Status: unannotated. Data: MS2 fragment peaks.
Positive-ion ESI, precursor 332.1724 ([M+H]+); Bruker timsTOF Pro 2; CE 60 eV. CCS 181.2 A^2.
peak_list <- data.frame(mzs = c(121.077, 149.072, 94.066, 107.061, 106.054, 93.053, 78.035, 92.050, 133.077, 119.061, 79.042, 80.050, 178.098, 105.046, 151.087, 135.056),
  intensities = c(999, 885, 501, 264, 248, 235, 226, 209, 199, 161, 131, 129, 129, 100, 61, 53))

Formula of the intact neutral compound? C16H21N5O3
Inferred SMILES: C1C(c2nc(C)no2)OC(C)CN1C(=O)c1cnccc1N(C)C
